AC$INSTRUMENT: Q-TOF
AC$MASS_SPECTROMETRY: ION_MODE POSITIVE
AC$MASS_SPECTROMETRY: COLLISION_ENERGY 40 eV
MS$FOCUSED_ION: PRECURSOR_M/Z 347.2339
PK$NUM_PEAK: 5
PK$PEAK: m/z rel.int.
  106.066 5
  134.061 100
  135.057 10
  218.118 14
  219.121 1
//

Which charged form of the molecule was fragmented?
[M+H]+
Deduce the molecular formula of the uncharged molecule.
C20H30N2O3
Canonical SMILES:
Cc1cc(C(=O)NCC(CO)C2CCC2)ccc1NC(=O)CC(C)C
Compound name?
N-(2-cyclobutyl-3-hydroxypropyl)-3-methyl-4-(3-methylbutanamido)benzamide
